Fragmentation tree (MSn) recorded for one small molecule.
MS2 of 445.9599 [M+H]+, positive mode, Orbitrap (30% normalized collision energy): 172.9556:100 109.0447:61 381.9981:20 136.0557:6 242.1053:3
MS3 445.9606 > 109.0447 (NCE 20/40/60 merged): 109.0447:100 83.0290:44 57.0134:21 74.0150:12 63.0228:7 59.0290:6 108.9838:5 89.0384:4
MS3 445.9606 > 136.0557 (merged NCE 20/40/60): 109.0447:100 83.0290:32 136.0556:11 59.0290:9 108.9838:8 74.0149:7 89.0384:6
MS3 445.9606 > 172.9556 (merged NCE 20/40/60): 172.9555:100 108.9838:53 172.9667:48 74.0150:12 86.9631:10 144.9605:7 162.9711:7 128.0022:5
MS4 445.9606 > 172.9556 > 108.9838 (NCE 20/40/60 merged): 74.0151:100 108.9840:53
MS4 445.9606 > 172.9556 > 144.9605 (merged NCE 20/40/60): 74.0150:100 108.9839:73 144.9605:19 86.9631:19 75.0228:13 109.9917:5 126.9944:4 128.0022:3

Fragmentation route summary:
C16H11Cl2FN3O3S2+ -(C9H5Cl2N3O3S2)-> C7H6F+
C16H11Cl2FN3O3S2+ -(C9H8FN3O2S2)-> C7H3Cl2O+ -(CHClO)-> C6H2Cl+
C16H11Cl2FN3O3S2+ -(C9H8FN3O2S2)-> C7H3Cl2O+ -(CO)-> C6H3Cl2+
FORMULA	C16H10Cl2FN3O3S2
SMILES	O=C(Nc1nnc(S(=O)(=O)Cc2ccccc2F)s1)c1ccc(Cl)cc1Cl
NAME	2,4-dichloro-N-{5-[(2-fluorobenzyl)sulfonyl]-1,3,4-thiadiazol-2-yl}benzamide
